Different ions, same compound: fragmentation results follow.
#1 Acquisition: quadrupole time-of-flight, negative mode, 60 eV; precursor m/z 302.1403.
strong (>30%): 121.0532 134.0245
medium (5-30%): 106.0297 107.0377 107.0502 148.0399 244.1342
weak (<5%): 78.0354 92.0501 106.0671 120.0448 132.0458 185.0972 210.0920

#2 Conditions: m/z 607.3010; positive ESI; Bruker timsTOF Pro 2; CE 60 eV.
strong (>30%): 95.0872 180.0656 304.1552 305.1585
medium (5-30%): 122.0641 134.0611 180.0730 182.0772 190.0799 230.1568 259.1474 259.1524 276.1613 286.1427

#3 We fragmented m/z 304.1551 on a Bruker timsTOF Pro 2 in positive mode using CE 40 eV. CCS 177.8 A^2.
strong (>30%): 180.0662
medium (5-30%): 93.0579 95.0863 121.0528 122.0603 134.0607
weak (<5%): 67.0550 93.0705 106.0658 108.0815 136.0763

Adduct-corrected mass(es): 303.1476 from 302.1403 as [M-H]-; 303.1469 from 607.3010 as [2M+H]+; 303.1478 from 304.1551 as [M+H]+.
Formula: C17H21NO4
Fragments: from the [M+H]+ precursor, 180.0662 C9H10NO3+; 122.0603 C7H8NO+; 121.0528 C7H7NO+; 95.0863 C7H11+; 93.0579 C6H7N+
Smiles: Cc1cc(OCC(=O)O)ccc1NC(=O)C1CCC=CCC1
Name: 2-[4-(cyclohept-4-ene-1-amido)-3-methylphenoxy]acetic acid
